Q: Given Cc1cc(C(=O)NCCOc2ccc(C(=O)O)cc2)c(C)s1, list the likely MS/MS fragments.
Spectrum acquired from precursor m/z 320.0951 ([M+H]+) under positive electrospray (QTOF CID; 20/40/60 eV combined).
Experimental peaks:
182.0643 94
139.0221 999
121.0291 22
111.0270 115
77.0396 37
